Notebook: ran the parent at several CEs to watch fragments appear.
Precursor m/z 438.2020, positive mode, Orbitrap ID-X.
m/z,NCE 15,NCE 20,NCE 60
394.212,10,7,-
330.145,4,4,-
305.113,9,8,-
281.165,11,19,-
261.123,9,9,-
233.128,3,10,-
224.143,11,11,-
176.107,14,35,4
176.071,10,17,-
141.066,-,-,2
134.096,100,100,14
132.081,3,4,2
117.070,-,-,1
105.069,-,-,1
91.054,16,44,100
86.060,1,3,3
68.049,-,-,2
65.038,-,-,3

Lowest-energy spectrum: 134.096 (C9H12N+) on top. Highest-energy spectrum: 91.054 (C7H7+) on top.
Anyone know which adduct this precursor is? [M+H]+
Major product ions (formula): 233.128 C13H17N2O2+, 176.107 C11H14NO+, 176.071 C10H10NO2+, 134.096 C9H12N+, 91.054 C7H7+
Formula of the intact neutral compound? C24H27N3O5
Canonical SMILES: N1(C(=O)CNC(=O)C2CC(O)CN2C(=O)OCc2ccccc2)CCc2ccccc2C1
